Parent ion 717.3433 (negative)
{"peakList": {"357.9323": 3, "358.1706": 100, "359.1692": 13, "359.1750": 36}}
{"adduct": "[2M-H]-", "neutral_mass": "359.1758", "formula": "C18H22FN5O2", "precursor_ion": "C36H43F2N10O4-", "rdbe": "10", "instrument": "Bruker timsTOF Pro 2", "collision_energy": "20 eV", "ccs": "262.1"}
